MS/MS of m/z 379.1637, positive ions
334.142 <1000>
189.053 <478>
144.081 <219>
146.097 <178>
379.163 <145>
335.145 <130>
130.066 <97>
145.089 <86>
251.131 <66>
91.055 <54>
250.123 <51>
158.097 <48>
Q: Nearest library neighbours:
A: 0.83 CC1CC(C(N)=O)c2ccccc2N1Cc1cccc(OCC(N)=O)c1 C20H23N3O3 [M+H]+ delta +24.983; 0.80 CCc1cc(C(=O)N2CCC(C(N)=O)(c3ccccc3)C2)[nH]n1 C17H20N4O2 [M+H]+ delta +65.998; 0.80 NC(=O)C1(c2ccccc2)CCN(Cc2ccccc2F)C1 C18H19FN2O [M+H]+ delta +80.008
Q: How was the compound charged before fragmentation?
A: [M+H]+
Q: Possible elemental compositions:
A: C17H31ClN2OS2 (-0.6 ppm), C20H21F3N2O2 (+2.4 ppm), C10H19F5N8O2 (+3.5 ppm), C18H32ClO2PS (+4.0 ppm); 101 CHNOPSFCl formulas within 10 ppm
Q: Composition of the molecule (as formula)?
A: C20H21F3N2O2
Q: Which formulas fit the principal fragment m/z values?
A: 334.142 C19H19F3NO+; 251.131 C17H17NO+; 189.053 C9H8F3O+
Q: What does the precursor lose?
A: CH3NO (formamide (or NH3 + CO)) to 334.142
Q: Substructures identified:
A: amide, aniline nitrogen, benzene ring, trifluoromethyl
Q: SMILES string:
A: CC1CC(C(N)=O)c2ccccc2N1Cc1cccc(OCC(F)(F)F)c1
Q: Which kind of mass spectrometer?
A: Bruker timsTOF Pro 2
Q: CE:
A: stepped 20/40/60 eV
